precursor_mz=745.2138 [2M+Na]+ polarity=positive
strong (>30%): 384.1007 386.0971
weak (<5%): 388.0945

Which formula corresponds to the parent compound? C16H24ClNO4S. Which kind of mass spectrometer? Bruker timsTOF Pro 2. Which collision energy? 40 eV. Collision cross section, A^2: 270.4.
